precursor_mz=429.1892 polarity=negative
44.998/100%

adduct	[M+HCOO]-
formula	C19H24N6O3
precursor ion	C20H25N6O5-
groups	amide, lactam, pyridine, piperazine, pyrazole
smiles	Cc1c(C2OCCC2NC(=O)c2cc(N3CCNC(=O)C3)ccn2)cnn1C
instrument	Orbitrap ID-X
collision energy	NCE 20%
